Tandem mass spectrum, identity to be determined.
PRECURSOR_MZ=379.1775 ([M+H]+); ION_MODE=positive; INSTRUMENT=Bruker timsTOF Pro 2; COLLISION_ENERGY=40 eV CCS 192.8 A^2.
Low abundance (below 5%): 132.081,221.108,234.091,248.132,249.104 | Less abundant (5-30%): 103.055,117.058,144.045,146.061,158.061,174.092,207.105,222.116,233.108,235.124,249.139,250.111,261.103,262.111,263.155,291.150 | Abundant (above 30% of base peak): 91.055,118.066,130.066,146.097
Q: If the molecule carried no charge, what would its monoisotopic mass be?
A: 378.1692
Q: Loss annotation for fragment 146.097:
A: C11H11N3O3
Q: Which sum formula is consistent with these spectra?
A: C21H22N4O3
Q: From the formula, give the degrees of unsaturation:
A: 13
Q: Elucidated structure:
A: CCC(C(=O)OC)N(C(=O)c1cn(-c2cccc(C)c2)nn1)c1ccccc1
